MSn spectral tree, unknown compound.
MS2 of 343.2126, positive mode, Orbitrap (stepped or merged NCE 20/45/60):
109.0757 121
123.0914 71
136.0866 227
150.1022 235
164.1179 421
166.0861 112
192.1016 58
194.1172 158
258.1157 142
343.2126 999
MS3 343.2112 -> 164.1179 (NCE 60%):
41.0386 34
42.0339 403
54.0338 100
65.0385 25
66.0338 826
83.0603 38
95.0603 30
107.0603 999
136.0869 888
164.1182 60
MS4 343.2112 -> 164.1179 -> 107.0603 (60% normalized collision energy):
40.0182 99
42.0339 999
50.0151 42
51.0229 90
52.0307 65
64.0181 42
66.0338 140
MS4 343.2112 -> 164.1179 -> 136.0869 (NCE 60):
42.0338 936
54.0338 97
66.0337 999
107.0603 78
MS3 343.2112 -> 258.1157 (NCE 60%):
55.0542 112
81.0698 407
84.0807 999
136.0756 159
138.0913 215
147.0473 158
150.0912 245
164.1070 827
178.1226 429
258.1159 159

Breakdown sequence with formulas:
C19H27N4O2+ -(C10H13NO2)-> C9H14N3+ -(C3H7N)-> C6H7N2+
C19H27N4O2+ -(C10H13NO2)-> C9H14N3+ -(C2H4)-> C7H10N3+
ADDUCT: [M+H]+
FORMULA: C19H26N4O2
SMILES: COc1cc(OC)cc(N2CCCN(c3cc(C)nc(C)n3)CC2)c1
